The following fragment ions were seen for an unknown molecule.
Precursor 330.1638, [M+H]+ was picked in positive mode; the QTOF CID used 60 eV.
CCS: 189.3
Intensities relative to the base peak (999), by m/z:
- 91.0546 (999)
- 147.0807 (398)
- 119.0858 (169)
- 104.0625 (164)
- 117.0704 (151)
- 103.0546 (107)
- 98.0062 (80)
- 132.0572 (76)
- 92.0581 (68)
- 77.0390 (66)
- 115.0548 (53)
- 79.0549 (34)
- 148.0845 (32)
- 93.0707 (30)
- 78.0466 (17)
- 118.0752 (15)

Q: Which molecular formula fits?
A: C18H23N3OS
Q: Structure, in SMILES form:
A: CC(C)c1ccc(C(=O)N2CCN(Cc3cncs3)CC2)cc1
